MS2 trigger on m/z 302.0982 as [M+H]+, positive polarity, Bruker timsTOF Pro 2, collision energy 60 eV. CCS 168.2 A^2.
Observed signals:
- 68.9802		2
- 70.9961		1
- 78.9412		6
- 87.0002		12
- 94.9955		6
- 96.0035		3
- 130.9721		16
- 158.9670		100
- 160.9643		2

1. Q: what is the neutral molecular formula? C14H20ClNO2S
2. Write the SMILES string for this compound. CCCC1(O)CCN(C(=O)c2scc(C)c2Cl)CC1
